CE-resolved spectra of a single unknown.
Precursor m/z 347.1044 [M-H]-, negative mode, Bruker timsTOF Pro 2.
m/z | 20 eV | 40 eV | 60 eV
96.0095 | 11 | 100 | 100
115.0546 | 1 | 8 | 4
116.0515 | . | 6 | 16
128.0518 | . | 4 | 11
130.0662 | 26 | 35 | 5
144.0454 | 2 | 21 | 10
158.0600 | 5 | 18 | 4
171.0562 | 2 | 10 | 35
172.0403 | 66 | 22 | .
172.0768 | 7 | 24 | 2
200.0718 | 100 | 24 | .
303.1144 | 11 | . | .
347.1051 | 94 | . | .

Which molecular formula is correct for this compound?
C20H16N2O4
Top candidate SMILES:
O=C(O)C1Cc2ccccc2CN1C(=O)c1cc(-c2ccccc2)no1
